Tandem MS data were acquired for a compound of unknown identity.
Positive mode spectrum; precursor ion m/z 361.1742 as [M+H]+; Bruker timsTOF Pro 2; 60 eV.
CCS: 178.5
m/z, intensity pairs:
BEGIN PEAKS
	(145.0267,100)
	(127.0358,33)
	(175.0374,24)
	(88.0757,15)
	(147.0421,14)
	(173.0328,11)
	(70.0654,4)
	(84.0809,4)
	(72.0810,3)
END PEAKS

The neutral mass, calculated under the [M+H]+ assumption, is 361.1742 - 1.0073 = 360.1669 Da.
Of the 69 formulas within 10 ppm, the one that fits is C17H23F3N2O3 (+2.3 ppm, RDBE 6).
Annotated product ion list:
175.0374 C8H6F3O+, loss of C9H18N2O2
147.0421 C7H6F3+, loss of C10H18N2O3
145.0267 C7H4F3+, loss of C10H20N2O3
127.0358 C7H5F2+, loss of C10H19FN2O3
88.0757 C4H10NO+, loss of C13H14F3NO2
84.0809 C5H10N+, loss of C12H14F3NO3
70.0654 C4H8N+, loss of C13H16F3NO3
Q: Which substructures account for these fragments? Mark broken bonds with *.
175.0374 *COc1cccc(C(F)(F)F)c1
147.0421 *c1cccc(C(F)(F)F)c1
145.0267 *c1cccc(C(F)(F)F)c1
88.0757 *N1CCOCC1
These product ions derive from C(=O)(COc1cccc(C(F)(F)F)c1)NCC(C)(C)N1CCOCC1, molecular formula C17H23F3N2O3.
